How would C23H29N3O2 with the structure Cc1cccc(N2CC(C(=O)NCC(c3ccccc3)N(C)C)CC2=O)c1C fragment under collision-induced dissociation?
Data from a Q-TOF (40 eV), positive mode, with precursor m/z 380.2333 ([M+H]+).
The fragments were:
<pre>
134.097, 100 = C9H12N+;
120.081, 11 = C8H10N+;
188.108, 8 = C12H14NO+;
202.087, 4 = C12H12NO2+;
216.103, 2 = C13H14NO2+
</pre>
